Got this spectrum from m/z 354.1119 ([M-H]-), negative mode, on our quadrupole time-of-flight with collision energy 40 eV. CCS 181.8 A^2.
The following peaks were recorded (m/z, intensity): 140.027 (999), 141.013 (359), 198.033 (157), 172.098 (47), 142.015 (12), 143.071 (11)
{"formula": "C17H22ClNO5", "smiles": "Cc1cc(OCC(=O)NCC(C(=O)O)C2CCOCC2)ccc1Cl"}
